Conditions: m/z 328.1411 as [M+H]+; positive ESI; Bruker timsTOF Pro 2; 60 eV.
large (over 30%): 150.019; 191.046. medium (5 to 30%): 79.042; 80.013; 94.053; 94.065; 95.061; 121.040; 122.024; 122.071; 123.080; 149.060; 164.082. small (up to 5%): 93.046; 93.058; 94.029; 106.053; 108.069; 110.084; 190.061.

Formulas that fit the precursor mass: C16H17N5O3 (+2.1 ppm), C14H27Cl2NO3 (-9.1 ppm), C14H16F3N5O (+9.6 ppm); 41 CHNOPSFCl formulas within 10 ppm
MolecularFormula: C16H17N5O3
Substructures: amide; pyridine; furan; pyrimidine
SMILES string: Cc1oc2ncn(C)c(=O)c2c1C(=O)Nc1ccc(N(C)C)nc1
